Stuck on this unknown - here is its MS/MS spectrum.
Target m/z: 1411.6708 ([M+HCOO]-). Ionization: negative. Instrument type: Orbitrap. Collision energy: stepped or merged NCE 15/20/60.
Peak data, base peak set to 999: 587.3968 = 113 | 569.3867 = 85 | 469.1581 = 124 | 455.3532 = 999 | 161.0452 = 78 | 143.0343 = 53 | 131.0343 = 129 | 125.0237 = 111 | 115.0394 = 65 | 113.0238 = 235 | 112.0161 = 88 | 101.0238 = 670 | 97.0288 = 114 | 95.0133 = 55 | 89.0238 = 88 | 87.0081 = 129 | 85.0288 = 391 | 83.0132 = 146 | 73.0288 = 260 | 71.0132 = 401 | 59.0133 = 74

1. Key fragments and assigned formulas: 131.0343 C5H7O4-; 113.0238 C5H5O3-; 101.0238 C4H5O3-; 87.0081 C3H3O3-; 85.0288 C4H5O2-; 83.0132 C4H3O2-; 73.0288 C3H5O2-; 71.0132 C3H3O2-
2. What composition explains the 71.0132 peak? C3H3O2-
3. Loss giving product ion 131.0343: C61H100O28
4. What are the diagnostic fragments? 113.0238 = hexuronic-acid or hexose ring fragment
5. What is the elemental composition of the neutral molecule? C65H106O30
6. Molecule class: Prenol lipids
7. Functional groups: ester, alcohol, glycoside
8. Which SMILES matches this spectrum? CC1OC(OC2C(CO)OC(OCC3OC(OC(=O)C45CCC(C)(C)CC4C4=CCC6C7(C)CCC(OC8OCC(O)C(O)C8OC8OC(CO)C(O)C(O)C8OC8OC(C)C(O)C(O)C8O)C(C)(C)C7CCC6(C)C4(C)CC5)C(O)C(O)C3O)C(O)C2O)C(O)C(O)C1O
9. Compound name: Raddeanoside R8
